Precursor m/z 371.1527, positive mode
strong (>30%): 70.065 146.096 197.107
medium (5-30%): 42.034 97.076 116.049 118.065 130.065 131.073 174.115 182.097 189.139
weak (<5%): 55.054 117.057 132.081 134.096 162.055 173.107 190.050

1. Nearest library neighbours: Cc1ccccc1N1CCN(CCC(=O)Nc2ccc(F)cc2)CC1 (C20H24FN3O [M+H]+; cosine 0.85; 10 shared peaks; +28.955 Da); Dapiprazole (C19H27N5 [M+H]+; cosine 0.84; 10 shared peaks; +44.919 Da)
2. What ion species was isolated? [M+H]+
3. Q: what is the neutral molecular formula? C19H22N4O2S
4. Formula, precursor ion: C19H23N4O2S+
5. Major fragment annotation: 197.107 C13H13N2+; 146.096 C10H12N+; 70.065 C4H8N+
6. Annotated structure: Cc1ccccc1N1CCN(CC2=NS(=O)(=O)c3ccccc3N2)CC1
7. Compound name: 3-{[4-(2-methylphenyl)piperazin-1-yl]methyl}-2H-1lambda6,2,4-benzothiadiazine-1,1-dione
8. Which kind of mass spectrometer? Orbitrap ID-X
9. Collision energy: NCE 60%
